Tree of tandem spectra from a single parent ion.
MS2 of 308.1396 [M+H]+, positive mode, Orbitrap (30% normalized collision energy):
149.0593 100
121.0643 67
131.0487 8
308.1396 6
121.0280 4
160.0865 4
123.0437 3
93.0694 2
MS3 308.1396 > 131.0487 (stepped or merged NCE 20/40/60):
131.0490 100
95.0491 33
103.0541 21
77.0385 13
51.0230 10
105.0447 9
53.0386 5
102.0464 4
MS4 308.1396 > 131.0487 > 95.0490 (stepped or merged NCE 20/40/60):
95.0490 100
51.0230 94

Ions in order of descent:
C18H18N3O2+ -(C9H11N3O)-> C9H7O+ -(C3)-> C6H7O+
Question: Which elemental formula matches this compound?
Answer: C18H17N3O2
Question: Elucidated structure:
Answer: CCOc1ccccc1C(=O)Nc1ccc(-c2ccn[nH]2)cc1
